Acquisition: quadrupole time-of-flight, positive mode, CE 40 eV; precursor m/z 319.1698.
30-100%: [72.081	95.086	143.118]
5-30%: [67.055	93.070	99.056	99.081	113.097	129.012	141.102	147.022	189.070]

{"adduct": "[M+H]+", "formula": "C14H26N2O4S", "name": "1-(3,3-dimethyloxolan-2-yl)-N-[2-oxo-1-(propan-2-yl)pyrrolidin-3-yl]methanesulfonamide", "smiles": "CC(C)N1CCC(NS(=O)(=O)CC2OCCC2(C)C)C1=O"}
